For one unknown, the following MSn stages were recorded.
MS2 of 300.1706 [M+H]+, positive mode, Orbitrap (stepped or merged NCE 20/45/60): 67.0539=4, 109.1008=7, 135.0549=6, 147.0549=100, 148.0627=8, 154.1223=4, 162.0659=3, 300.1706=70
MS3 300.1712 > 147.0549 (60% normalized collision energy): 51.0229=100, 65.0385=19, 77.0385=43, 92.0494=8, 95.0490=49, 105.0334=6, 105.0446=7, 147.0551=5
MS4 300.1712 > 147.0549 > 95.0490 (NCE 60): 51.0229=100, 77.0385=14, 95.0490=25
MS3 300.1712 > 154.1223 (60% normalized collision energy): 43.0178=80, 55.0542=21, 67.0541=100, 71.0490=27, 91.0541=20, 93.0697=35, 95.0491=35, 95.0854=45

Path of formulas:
C17H22N3O2+ -(C9H15NO)-> C8H7N2O+ -(C2N2)-> C6H7O+
C17H22N3O2+ -(C8H6N2O)-> C9H16NO+
formula: C17H21N3O2
smiles: CC1(C(=O)NCc2ccc3oc(N)nc3c2)CC2CCC1C2
